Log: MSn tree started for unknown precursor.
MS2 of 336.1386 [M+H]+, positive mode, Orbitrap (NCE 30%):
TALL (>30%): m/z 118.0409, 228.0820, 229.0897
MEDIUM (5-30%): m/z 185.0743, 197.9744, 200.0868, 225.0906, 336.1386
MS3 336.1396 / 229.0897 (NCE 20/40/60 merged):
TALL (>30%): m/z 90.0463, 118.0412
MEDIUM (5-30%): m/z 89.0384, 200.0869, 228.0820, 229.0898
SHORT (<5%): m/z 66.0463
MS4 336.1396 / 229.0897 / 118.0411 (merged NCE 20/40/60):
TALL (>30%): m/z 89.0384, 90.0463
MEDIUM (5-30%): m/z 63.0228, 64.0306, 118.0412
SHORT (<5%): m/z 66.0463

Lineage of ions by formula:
C21H19FNO2+, minus C7H7O gives C14H12FNO+, minus C6H6FN gives C8H6O+
Formula: C21H18FNO2
Smiles: Cc1cccc(OCc2ccc(C(=O)Nc3ccc(F)cc3)cc2)c1
